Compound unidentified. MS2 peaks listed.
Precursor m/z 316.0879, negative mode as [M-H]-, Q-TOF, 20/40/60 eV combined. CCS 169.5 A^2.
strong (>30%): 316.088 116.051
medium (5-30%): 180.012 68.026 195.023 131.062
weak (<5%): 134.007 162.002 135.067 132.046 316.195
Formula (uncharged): C14H15N5O2S
What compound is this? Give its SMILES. Cc1ccc(C#N)cc1S(=O)(=O)NC1CCCn2ncnc21
